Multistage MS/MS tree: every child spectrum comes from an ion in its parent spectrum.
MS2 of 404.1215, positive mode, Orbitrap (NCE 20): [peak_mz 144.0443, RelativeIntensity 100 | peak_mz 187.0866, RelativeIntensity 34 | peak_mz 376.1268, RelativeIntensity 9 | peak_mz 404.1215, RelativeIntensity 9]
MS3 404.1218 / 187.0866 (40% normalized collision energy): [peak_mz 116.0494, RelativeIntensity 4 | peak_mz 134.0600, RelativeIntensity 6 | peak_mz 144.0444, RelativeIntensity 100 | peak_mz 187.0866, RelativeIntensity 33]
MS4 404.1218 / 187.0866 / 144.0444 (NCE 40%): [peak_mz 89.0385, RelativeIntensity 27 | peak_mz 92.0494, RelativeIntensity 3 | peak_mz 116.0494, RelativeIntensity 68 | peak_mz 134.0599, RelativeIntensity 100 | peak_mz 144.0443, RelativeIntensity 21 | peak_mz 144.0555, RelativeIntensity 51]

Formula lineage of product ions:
C20H17F3N3O3+, minus C9H6F3NO2 gives C11H11N2O+, minus C2H5N gives C9H6NO+
Q: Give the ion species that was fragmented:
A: [M+H]+
Q: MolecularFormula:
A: C20H16F3N3O3
Q: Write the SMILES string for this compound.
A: O=C1NCCN(C(=O)c2ccc3cc[nH]c3c2)C1c1ccc(OC(F)(F)F)cc1
